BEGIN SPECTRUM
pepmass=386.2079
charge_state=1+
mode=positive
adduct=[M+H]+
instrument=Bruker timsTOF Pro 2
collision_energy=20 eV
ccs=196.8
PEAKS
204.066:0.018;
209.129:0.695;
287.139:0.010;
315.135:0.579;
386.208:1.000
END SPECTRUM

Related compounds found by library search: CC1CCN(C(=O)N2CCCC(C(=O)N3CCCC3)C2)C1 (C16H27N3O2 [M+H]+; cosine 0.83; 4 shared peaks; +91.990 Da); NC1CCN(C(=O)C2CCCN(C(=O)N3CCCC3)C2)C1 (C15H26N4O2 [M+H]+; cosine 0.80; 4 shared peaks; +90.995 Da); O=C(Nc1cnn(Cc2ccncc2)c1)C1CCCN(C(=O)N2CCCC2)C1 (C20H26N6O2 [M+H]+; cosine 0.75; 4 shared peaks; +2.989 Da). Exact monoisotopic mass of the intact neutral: 385.2002. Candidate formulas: C21H27N3O4 (+1.2 ppm), C15H33Cl2N5O2 (-1.3 ppm), C19H32FN3S2 (-4.0 ppm); 63 CHNOPSFCl formulas within 10 ppm. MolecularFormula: C21H27N3O4. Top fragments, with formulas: 315.135 C17H19N2O4+; 209.129 C11H17N2O2+. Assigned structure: O=C(O)c1cccc2c1CCN(C(=O)C1CCCN(C(=O)N3CCCC3)C1)C2.
